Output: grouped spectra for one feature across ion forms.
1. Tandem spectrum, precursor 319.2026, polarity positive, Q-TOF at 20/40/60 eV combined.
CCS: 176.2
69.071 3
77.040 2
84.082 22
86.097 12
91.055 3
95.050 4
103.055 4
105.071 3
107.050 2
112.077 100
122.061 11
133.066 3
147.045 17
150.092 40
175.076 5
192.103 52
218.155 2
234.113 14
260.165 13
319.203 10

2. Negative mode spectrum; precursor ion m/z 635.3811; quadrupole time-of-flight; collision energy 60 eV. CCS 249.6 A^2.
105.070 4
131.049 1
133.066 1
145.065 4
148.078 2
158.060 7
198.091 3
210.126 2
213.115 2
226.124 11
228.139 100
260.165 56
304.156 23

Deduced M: 318.1953 from 319.2026 as [M+H]+, 318.1942 from 635.3811 as [2M-H]-.
Q: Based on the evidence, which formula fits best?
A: C18H26N2O3
Q: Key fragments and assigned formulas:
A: from the [M+H]+ precursor, 192.103 C11H14NO2+; 150.092 C9H12NO+; 147.045 C9H7O2+; 112.077 C6H10NO+; 84.082 C5H10N+
Q: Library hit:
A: N-[1-(2-ethoxyphenyl)-3-oxo-3-(piperidin-1-yl)propyl]acetamide
Q: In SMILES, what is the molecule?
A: CCOc1ccccc1C(CC(=O)N1CCCCC1)NC(C)=O
